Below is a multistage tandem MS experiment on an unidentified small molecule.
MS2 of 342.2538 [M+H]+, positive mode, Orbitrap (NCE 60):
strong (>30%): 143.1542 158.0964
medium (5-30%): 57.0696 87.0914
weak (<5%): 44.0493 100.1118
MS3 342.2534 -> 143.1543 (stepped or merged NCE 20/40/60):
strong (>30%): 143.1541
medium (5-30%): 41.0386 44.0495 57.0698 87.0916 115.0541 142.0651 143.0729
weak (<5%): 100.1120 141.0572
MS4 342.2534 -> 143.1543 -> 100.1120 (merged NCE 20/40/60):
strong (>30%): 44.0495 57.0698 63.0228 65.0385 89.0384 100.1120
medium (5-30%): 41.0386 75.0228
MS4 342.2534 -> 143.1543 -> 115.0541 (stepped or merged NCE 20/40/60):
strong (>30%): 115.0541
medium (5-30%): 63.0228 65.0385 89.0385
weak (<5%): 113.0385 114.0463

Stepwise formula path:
C21H32N3O+ -(C13H13NO)-> C8H19N2+ -(C2H5N)-> C6H14N+
Formula: C21H31N3O
Name: 3-(1-ETHYL-1H-INDOL-6-YL)-1-[4-(2-METHYLPROPYL)PIPERAZIN-1-YL]PROPAN-1-ONE
Smiles: C(CC(=O)N1CCN(CC(C)C)CC1)c1ccc2ccn(CC)c2c1
